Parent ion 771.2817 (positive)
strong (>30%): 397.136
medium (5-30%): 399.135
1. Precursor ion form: [2M+Na]+
2. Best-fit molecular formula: C20H23FN2O2S
3. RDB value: 10
4. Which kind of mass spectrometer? Bruker timsTOF Pro 2
5. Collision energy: 20/40/60 eV combined
6. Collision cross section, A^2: 271.6
